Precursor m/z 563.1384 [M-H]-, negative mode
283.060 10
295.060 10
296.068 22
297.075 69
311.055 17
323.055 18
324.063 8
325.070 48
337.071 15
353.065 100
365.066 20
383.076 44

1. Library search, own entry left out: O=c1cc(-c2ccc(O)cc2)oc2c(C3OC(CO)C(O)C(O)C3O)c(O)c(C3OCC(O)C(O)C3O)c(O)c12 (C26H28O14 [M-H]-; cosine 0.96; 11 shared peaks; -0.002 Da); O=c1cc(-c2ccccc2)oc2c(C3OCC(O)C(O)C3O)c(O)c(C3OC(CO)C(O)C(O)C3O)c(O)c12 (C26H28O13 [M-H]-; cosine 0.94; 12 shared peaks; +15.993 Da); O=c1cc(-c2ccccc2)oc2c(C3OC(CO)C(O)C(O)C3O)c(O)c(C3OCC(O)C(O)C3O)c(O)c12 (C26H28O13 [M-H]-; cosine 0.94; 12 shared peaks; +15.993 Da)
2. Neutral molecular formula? C26H28O14
3. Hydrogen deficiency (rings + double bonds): 13
4. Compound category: Flavonoid glycosides
5. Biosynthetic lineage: Shikimates and Phenylpropanoids > Flavonoids > Flavones
6. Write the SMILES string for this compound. c1(O)c(C2OC(CO)C(O)C(O)C2O)c(O)c(C2OCC(O)C(O)C2O)c2oc(-c3ccc(O)cc3)cc(=O)c12
7. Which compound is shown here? Vicenin 3
8. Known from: Passiflora incarnata, Vitex polygama, among others
9. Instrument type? Orbitrap ID-X
10. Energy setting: NCE 60
